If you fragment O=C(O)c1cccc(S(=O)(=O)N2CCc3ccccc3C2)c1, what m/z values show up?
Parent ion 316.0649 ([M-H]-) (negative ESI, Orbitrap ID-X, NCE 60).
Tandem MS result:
• 63.9620 — 999,
• 64.9698 — 991,
• 79.9570 — 25,
• 130.0659 — 83,
• 132.0816 — 25,
• 196.0436 — 95
